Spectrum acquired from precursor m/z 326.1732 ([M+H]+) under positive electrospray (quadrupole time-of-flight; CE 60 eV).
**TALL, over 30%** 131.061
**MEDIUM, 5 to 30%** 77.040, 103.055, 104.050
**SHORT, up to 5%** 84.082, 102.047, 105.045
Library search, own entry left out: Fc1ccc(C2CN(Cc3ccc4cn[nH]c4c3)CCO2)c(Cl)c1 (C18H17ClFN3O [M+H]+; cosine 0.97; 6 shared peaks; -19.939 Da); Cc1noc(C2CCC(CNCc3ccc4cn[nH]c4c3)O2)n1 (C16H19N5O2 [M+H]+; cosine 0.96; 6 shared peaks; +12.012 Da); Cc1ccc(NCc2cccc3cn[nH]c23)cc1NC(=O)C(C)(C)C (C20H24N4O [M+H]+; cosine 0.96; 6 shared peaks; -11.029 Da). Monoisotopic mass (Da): 325.1651. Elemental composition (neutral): C16H19N7O. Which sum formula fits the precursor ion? C16H20N7O+. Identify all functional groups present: amide; tertiary amine; benzene ring; piperidine; pyrazole. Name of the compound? 1-{1-[(1H-indazol-7-yl)methyl]piperidin-3-yl}-1H-1,2,4-triazole-3-carboxamide. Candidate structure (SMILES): NC(=O)c1ncn(C2CCCN(Cc3cccc4cn[nH]c34)C2)n1.
